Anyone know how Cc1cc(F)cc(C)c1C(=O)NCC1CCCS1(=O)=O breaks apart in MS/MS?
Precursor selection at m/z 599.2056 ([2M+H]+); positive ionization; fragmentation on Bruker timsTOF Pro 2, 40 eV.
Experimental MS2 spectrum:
**+++ [over 30%]** 151.0557
**++ [5 to 30%]** 225.0918,225.0965
Collision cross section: 231.6
